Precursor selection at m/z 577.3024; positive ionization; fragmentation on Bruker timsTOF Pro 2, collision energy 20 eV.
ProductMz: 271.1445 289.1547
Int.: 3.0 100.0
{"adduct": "[2M+H]+", "formula": "C16H20N2O3", "fragments": "289.1547 C16H21N2O3+, 271.1445 C16H19N2O2+", "smiles": "N1(C(C)=O)CC(NC(=O)C2(O)CCc3ccccc3C2)C1"}
